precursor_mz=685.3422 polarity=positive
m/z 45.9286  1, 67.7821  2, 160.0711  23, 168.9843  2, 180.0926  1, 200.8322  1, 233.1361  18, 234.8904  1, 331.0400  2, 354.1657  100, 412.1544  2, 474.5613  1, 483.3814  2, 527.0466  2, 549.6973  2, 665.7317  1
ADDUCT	[2M+Na]+
NEUTRAL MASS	331.1757
FORMULA	C15H21N7O2
FRAGMENTS	354.1657 C15H21N7NaO2+
INSTRUMENT	Bruker timsTOF Pro 2
COLLISION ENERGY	60 eV
CCS	253.7
